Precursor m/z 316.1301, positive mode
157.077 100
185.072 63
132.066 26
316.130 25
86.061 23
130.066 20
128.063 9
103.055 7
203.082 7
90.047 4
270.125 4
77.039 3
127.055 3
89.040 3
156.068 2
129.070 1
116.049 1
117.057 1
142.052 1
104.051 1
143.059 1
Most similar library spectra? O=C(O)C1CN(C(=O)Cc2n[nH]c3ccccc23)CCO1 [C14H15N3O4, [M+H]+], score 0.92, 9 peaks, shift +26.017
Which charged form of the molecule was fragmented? [M+H]+
Formula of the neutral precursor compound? C16H17N3O4
Compound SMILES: c1cc(CC(=O)N2CCOCC2C(=O)O)ccc1-n1cccn1
Which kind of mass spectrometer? Bruker timsTOF Pro 2
Energy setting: stepped 20/40/60 eV
Collision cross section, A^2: 178.5
